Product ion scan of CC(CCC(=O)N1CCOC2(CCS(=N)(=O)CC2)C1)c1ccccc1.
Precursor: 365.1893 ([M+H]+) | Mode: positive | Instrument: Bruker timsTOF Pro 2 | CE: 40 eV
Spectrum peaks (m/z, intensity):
idx M/Z abundance label
1 91.0546 24.3 C7H7+
2 98.0602 10.3 C5H8NO+
3 105.0336 14.5
4 105.0703 15.3 C8H9+
5 108.0812 10.7 C7H10N+
6 112.0760 55.7 C6H10NO+
7 126.0917 31.9 C7H12NO+
8 128.0625 27.2 C10H8+
9 129.0370 14.1 C6H9OS+
10 138.0917 14.3 C8H12NO+
11 139.0989 10.8 C8H13NO+
12 140.1073 29.1 C8H14NO+
13 143.0860 100.0 C11H11+
14 161.0968 85.6 C11H13O+
15 188.0745 30.9 C8H14NO2S+
16 365.1898 15.8 C19H29N2O3S+
